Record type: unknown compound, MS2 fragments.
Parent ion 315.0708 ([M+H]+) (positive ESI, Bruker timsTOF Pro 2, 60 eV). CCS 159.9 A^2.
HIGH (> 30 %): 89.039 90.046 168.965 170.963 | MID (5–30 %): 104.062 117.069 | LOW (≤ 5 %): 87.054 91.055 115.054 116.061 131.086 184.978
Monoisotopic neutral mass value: 314.0630
Formula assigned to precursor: C13H20BrN2O2+
Which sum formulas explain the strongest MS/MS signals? 117.069 C9H9+, 115.054 C9H7+
Propose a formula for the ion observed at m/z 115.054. C9H7+
Lost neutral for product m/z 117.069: C4H11BrN2O2
Top-ranked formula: C13H19BrN2O2
Double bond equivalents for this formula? 5
Please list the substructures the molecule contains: alcohol; urea; benzene ring; aryl bromide
Structure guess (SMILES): CC(C)(CNC(=O)NCCO)c1cccc(Br)c1
